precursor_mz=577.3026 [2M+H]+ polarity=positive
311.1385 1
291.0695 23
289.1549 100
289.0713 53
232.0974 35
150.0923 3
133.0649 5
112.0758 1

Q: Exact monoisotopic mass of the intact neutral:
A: 288.1474
Q: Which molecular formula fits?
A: C16H20N2O3
Q: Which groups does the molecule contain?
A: amide, lactam, benzene ring
Q: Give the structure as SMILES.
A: CCN1CC(C(=O)NC2COc3ccccc3C2)CC1=O
Q: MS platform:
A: Bruker timsTOF Pro 2
Q: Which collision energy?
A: 40 eV
Q: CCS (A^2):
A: 239.3
